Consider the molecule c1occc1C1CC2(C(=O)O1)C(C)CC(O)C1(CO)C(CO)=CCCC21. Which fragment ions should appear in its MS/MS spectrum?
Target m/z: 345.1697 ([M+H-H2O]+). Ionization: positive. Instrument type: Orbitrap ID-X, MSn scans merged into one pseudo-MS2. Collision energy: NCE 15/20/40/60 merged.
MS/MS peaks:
67.0541 20 C5H7+
79.0541 16 C6H7+
81.0333 32 C5H5O+
91.0541 20 C7H7+
95.0490 36 C6H7O+
105.0697 34 C8H9+
117.0698 15 C9H9+
129.0697 15 C10H9+
131.0854 18 C10H11+
143.0855 24 C11H11+
205.1225 21 C13H17O2+
215.1068 19 C14H15O2+
233.1177 16 C14H17O3+
253.1589 56 C18H21O+
263.1431 25 C19H19O+
281.1540 59 C19H21O2+
299.1647 48 C19H23O3+
309.1489 44 C20H21O3+
315.1595 21 C19H23O4+
327.1594 100 C20H23O4+
